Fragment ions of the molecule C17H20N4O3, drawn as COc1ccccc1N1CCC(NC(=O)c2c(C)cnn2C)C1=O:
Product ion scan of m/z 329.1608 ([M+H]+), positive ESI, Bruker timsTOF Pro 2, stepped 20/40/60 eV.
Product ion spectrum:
strong (>30%): m/z 123.056 [C6H7N2O+]
medium (5-30%): m/z 120.045 [C7H6NO+] / 136.076 [C8H10NO+] / 162.092 [C10H12NO+] / 190.087 [C11H12NO2+] / 311.151 [C17H19N4O2+] / 329.161 [C17H21N4O3+]
weak (<5%): m/z 97.077 [C5H9N2+] / 121.052 / 130.066 [C9H8N+] / 147.068 [C7H7N4+]
Ion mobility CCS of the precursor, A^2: 179.4
